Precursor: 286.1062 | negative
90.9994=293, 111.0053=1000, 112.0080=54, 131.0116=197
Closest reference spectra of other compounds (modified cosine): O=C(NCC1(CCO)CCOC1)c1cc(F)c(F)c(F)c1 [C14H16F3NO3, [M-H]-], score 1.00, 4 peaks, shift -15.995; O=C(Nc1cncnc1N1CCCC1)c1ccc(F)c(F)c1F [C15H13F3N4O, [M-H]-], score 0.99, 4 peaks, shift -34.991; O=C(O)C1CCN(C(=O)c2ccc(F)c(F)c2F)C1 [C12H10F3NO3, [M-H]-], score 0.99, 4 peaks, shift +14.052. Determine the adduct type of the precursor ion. [M-H]-. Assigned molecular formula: C14H16F3NO2. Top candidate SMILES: O=C(NCC(O)C1CCCC1)c1cc(F)c(F)c(F)c1. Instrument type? Bruker timsTOF Pro 2. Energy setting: 60 eV. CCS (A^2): 163.1.
